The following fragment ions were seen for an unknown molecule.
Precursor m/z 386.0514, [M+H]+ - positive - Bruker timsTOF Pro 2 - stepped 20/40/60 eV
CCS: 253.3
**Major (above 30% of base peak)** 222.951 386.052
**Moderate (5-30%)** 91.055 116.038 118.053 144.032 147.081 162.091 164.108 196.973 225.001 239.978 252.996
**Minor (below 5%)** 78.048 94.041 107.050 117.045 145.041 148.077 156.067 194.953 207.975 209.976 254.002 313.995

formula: C18H16BrN3O2
smiles: COc1ccc(C2(NC(=O)c3c[nH]c4ncc(Br)cc34)CC2)cc1
